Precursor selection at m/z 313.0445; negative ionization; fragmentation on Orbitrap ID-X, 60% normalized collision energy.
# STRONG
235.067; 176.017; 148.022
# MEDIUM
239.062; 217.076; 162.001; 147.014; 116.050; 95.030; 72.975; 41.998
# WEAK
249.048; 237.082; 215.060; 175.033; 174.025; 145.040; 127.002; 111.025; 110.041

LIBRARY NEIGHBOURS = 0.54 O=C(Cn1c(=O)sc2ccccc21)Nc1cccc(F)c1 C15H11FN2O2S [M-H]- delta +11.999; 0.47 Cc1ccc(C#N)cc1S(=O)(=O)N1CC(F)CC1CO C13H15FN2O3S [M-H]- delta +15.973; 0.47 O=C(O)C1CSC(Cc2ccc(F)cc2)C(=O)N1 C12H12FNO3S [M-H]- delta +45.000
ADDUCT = [M-H]-
FORMULA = C16H11FN2O2S
FRAGMENTS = 235.067 C15H8FN2-; 176.017 C9H6NOS-; 148.022 C8H6NS-
DIAGNOSTIC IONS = 41.998 = cyanate
SMILES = O=C1CSC2(C(=O)Nc3ccccc32)N1c1cccc(F)c1
